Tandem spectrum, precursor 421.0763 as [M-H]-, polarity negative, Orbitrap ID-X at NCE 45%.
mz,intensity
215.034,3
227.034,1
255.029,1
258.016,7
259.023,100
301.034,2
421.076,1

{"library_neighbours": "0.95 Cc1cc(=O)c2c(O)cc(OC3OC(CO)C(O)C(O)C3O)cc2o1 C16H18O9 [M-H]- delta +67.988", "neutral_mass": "422.0849", "candidate_formulas": "C14H18ClF2N6O3P (+0.3 ppm), C24H20ClO3P (-0.7 ppm), C19H18O11 (-3.2 ppm); 137 CHNOPSFCl formulas within 5 ppm", "formula": "C19H18O11", "fragments": "259.023 C13H7O6-, 258.016 C13H6O6-, 215.034 C12H7O4-", "neutral_losses": "C6H10O5 (an anhydrohexose) to 259.023", "groups": "phenol, alcohol, glycoside, benzene ring", "smiles": "O=c1c2c(O)cc(OC3OC(CO)C(O)C(O)C3O)cc2oc2c(O)ccc(O)c12"}
